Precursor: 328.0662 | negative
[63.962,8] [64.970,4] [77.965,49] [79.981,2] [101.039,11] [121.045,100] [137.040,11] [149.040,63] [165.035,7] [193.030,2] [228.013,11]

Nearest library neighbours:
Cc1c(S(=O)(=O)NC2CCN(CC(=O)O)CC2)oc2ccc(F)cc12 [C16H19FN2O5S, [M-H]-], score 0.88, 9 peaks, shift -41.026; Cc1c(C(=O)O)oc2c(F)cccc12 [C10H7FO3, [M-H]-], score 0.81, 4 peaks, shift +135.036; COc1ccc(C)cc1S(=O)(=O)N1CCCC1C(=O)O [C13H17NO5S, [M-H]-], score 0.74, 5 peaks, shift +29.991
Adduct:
[M-H]-
Neutral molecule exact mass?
329.0733
Candidate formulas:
C14H16FNO5S (+0.5 ppm), C12H18F3NO2S2 (+1.1 ppm), C11H17F2NO6S (-3.0 ppm), C9H16F5NO4S (+4.4 ppm), C16H18Cl2FNO (-4.5 ppm); 34 CHNOPSFCl formulas within 5 ppm
What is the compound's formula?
C14H16FNO5S
Peak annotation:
121.045 C8H6F-, 101.039 C8H5-, 77.965 NO2S-, 64.970 HO2S-, 63.962 O2S-
Enter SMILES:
Cc1c(S(=O)(=O)NC(C(=O)O)C(C)C)oc2ccc(F)cc12
Instrument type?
Orbitrap ID-X
Collision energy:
NCE 60
